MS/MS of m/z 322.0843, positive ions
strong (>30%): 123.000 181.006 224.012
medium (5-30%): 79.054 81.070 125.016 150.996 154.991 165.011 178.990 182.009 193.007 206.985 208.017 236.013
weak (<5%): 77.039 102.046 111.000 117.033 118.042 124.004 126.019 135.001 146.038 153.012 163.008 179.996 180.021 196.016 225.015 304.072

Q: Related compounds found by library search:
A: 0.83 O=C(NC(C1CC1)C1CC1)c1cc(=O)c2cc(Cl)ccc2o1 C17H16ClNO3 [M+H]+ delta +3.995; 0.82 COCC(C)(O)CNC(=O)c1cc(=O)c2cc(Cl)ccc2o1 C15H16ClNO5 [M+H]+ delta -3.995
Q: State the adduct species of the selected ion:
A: [M+H]+
Q: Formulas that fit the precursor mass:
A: C16H16ClNO4 (+0.7 ppm), C9H21ClFN3O2S2 (+7.0 ppm), C9H21ClNO7P (+8.1 ppm); 75 CHNOPSFCl formulas within 10 ppm
Q: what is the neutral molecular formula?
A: C16H16ClNO4
Q: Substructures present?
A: amide, alcohol, benzene ring, aryl chloride
Q: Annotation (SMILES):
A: O=C(NCC1CCCC1O)c1cc(=O)c2cc(Cl)ccc2o1
Q: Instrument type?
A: Bruker timsTOF Pro 2
Q: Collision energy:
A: 40 eV
Q: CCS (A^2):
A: 176.2
